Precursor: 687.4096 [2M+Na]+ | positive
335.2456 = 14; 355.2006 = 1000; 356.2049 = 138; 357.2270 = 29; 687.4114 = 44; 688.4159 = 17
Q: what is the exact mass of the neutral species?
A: 332.2100
Q: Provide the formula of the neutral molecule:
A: C19H28N2O3
Q: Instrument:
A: Bruker timsTOF Pro 2
Q: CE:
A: 20 eV
Q: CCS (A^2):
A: 266.9
